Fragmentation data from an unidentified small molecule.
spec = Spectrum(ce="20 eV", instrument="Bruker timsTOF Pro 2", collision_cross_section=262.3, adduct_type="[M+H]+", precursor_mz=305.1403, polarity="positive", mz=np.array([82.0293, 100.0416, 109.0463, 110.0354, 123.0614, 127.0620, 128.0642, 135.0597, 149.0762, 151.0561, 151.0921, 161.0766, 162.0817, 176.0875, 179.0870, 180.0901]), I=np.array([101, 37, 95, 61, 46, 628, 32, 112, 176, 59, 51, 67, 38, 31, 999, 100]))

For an [M+H]+ ion, the uncharged species has mass 305.1403 - 1.0073 = 304.1330 Da.
Mass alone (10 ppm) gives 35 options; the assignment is C15H17FN4O2, error -1.7 ppm, RDBE 9.
Assign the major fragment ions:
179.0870 C11H12FO+, loss of C4H6N4O
161.0766 C11H10F+, loss of C4H8N4O2
151.0921 C10H12F+, loss of C5H6N4O2
151.0561 C9H8FO+, loss of C6H10N4O
149.0762 C10H10F+, loss of C5H8N4O2
135.0597 C9H8F+, loss of C6H10N4O2
127.0620 C4H7N4O+, loss of C11H11FO
110.0354 C4H4N3O+, loss of C11H14FNO
109.0463 C7H6F+, loss of C8H12N4O2; fluorobenzyl
Correct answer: Cn1cc(C(=O)NC2(c3ccc(F)cc3)CCOCC2)nn1 with formula C15H17FN4O2
